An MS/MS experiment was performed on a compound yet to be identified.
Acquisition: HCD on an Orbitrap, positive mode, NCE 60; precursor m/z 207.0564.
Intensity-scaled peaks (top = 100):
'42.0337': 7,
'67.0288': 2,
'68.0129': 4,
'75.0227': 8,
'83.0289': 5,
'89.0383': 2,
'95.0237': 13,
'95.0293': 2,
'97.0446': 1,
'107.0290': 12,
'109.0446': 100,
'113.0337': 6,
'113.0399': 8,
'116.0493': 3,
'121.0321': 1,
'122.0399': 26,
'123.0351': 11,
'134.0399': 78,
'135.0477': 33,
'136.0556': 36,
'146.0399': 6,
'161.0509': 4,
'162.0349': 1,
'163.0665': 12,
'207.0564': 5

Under [M+H]+, neutral M equals 207.0564 - 1.0073 = 206.0491 Da.
At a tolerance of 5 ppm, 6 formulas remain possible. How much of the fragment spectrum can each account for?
C10H7FN2O2 -0.2 ppm, 99%
C11H11O2P -2.6 ppm, 7%
C5H8ClFN6 +4.0 ppm, 8%
Peak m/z 109.0446 is consistent with C7H6F+, a subformula of C10H7FN2O2 but not of C5H8ClFN6.
Result: C10H7FN2O2 explains the most MS/MS signal at -0.2 ppm, RDBE 8.
MS2 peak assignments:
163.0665 C9H8FN2+, loss of carbon dioxide (CO2)
113.0337 C4H5N2O2+, loss of C6H3F
109.0446 C7H6F+, loss of C3H2N2O2; fluorobenzyl
95.0237 C4H3N2O+, loss of C6H5FO
75.0227 C6H3+, loss of C4H5FN2O2
Parts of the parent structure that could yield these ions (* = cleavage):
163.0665 *c1cncn1-c1ccc(F)cc1
113.0337 *n1cncc1C(=O)O
95.0237 *C(=O)c1cncn1*
75.0227 *c1ccc(*)cc1
The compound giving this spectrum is 1-(4-fluorophenyl)-1H-imidazole-5-carboxylic acid, C10H7FN2O2, SMILES OC(=O)c1cncn1-c1ccc(F)cc1.
